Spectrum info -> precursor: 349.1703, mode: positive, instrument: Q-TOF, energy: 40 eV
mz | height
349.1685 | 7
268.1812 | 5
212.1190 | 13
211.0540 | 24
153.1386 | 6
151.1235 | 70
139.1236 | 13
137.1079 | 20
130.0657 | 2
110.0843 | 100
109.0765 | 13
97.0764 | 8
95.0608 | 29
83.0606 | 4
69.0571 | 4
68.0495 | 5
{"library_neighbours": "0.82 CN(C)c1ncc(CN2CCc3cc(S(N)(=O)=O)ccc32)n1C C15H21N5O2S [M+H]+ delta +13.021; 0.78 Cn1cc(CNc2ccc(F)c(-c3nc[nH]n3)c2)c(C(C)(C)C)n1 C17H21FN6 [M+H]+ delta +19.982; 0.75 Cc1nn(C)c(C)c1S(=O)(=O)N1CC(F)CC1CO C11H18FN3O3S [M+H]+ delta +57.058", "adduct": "[M+H]+", "candidate_formulas": "C17H24N4O2S (+2.9 ppm), C14H23ClF2N6 (-3.0 ppm), C24H25Cl (-4.2 ppm), C9H20F4N8O2 (-4.3 ppm), C14H25F5N2S (-8.1 ppm); 55 CHNOPSFCl formulas within 10 ppm", "formula": "C17H24N4O2S", "smiles": "CC(C)(C)c1nn(C)cc1CN1CCc2cc(S(N)(=O)=O)ccc21"}
